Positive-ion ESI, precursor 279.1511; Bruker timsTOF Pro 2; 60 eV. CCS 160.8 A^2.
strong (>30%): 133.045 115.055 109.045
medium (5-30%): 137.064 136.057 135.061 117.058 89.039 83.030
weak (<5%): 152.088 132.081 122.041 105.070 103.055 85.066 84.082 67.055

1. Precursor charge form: [M+H]+
2. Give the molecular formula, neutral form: C15H19FN2O2
3. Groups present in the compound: urea, benzene ring, aryl fluoride
4. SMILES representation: O=C(NC1CCCOC1)NC1CC1c1ccccc1F
